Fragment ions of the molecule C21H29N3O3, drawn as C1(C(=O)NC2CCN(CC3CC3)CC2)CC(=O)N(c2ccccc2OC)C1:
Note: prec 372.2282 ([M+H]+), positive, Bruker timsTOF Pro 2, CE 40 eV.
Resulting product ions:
136.0768: 100 C8H10NO+; 138.1289: 54 C9H16N+; 84.0815: 20 C5H10N+; 121.0531: 16 C7H7NO+; 372.2299: 14 C21H30N3O3+; 318.1820: 12 C17H24N3O3+; 183.1141: 11 C9H15N2O2+; 237.1608: 10 C13H21N2O2+; 120.0454: 7 C7H6NO+; 190.1239: 6 C12H16NO+; 235.1084: 3 C12H15N2O3+; 110.0973: 3 C7H12N+; 249.1612: 3 C14H21N2O2+; 166.0876: 3 C9H12NO2+; 162.0930: 3 C10H12NO+
